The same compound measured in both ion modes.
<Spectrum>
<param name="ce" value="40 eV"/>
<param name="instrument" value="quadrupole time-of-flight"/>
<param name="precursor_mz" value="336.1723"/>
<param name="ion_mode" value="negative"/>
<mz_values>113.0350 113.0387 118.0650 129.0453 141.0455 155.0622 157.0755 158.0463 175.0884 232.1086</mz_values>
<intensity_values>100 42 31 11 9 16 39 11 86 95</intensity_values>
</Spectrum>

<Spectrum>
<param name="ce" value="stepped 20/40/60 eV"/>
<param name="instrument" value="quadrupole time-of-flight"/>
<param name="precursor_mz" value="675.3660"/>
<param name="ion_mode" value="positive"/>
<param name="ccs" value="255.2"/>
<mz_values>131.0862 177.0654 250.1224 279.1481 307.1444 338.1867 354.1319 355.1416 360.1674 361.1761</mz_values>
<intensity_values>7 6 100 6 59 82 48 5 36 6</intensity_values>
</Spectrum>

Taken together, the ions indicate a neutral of 337.1796 from 336.1723 as [M-H]-; 337.1794 from 675.3660 as [2M+H]+.
FORMULA: C20H23N3O2
FRAGMENTS: from the [2M+H]+ precursor, 338.1867 C20H24N3O2+; 307.1444 C19H19N2O2+; 250.1224 C17H16NO+; 177.0654 C9H9N2O2+; 131.0862 C10H11+
SMILES: CNC(=O)CNC(=O)c1cccc(NC2CC(c3ccccc3)C2)c1
